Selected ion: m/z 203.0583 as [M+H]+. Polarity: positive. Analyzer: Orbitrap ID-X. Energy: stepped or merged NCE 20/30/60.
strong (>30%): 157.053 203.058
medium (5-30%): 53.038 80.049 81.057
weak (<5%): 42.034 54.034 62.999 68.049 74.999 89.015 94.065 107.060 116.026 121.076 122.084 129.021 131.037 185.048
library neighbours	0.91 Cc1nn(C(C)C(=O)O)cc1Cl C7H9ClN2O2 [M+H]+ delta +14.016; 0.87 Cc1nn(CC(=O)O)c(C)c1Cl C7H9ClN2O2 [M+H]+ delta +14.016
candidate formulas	C8H11ClN2O2 (+0.6 ppm), C7H11N2O3P (+1.5 ppm), C6H7FN4O3 (+4.0 ppm)
formula	C8H11ClN2O2
precursor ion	C8H12ClN2O2+
fragments	157.053 C7H10ClN2+, 122.084 C7H10N2+, 121.076 C7H9N2+, 80.049 C5H6N+
smiles	Cc1nn(C(C)C(=O)O)c(C)c1Cl
name	2-(4-chloro-3,5-dimethyl-1H-pyrazol-1-yl)propanoic acid
